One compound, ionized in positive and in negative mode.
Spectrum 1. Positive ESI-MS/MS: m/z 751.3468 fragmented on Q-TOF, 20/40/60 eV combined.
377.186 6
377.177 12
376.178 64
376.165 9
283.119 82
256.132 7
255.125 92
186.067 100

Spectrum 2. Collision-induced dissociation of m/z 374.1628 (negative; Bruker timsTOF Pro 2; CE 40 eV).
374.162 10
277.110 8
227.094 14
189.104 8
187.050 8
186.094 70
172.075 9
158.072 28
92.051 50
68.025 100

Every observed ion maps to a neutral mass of 375.1698 from 751.3468 as [2M+H]+; 375.1701 from 374.1628 as [M-H]-.
Question: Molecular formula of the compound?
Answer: C21H21N5O2
Question: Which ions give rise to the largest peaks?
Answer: from the [M-H]- precursor, 227.094 C12H11N4O-, 186.094 C12H12NO-, 158.072 C9H8N3-, 92.051 C6H6N-, 68.025 C2H2N3-
Question: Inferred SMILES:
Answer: O=C(Nc1ccccc1)C1CCCN1C(=O)c1ccc(Cn2cncn2)cc1
Question: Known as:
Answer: N-phenyl-1-{4-[(1H-1,2,4-triazol-1-yl)methyl]benzoyl}pyrrolidine-2-carboxamide
